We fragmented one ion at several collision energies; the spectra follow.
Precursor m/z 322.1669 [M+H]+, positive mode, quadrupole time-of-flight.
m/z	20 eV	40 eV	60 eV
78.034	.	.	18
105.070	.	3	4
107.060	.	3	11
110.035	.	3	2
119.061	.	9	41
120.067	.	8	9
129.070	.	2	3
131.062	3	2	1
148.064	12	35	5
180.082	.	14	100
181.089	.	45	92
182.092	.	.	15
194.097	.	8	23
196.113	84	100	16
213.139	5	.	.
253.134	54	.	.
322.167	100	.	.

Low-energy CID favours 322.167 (C18H20N5O+), whereas high-energy CID favours 180.082 (C13H10N+).
1. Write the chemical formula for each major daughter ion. 253.134 C16H17N2O+, 196.113 C14H14N+, 194.097 C14H12N+, 181.089 C13H11N+, 180.082 C13H10N+, 119.061 C7H7N2+, 107.060 C6H7N2+, 78.034 C5H4N+
2. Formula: C18H19N5O
3. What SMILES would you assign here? Cc1ccc(CC(NC(=O)Cn2cncn2)c2ccccn2)cc1
